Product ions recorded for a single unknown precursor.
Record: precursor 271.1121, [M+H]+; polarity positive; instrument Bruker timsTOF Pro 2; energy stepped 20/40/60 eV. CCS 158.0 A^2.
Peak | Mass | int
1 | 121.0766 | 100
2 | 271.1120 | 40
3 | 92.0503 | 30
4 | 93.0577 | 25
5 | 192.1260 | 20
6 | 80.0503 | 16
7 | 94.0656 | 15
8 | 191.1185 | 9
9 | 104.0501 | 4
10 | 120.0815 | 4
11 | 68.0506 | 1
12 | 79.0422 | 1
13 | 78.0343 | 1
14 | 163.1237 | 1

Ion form [M+H]+; neutral M computed as 271.1121 - 1.0073 = 270.1048.
Of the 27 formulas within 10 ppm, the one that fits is C12H18N2O3S (+3.7 ppm, RDBE 5).
Main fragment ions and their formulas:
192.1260 C11H16N2O+, loss of CH3O2S
191.1185 C11H15N2O+, loss of CH4O2S
121.0766 C7H9N2+, loss of C5H10O3S
94.0656 C6H8N+, loss of C6H11NO3S
93.0577 C6H7N+, loss of C6H12NO3S
92.0503 C6H6N+, loss of C6H13NO3S
80.0503 C5H6N+, loss of C7H13NO3S
Substructure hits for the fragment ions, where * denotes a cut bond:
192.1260 *C(C)(C)C(=O)N(C)Cc1cccnc1
191.1185 *C(C)(C)C(=O)N(C)Cc1cccnc1
121.0766 *N(C)Cc1cccnc1
94.0656 *Cc1cccnc1
The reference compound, CN(Cc1cccnc1)C(=O)C(C)(C)S(C)(=O)=O, has the formula C12H18N2O3S.
